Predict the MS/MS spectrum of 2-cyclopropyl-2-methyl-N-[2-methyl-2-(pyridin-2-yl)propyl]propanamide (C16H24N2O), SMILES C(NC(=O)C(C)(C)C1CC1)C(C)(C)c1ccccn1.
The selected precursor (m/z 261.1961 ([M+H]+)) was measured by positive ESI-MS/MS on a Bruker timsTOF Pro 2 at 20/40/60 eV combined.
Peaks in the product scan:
{"mzs": [83.0857,92.0502,93.0579,106.0661,118.0660,119.0733,120.0810,121.0888,134.0971,151.1234,177.1028,261.1963],
 "intensities": [16,7,13,9,16,8,5,5,74,3,64,100],
 "ion": ["C6H11+","C6H6N+","C6H7N+","C7H8N+","C8H8N+","C8H9N+","C8H10N+","C8H11N+","C9H12N+","C9H15N2+","C10H13N2O+","C16H25N2O+"]}
CCS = 162.9
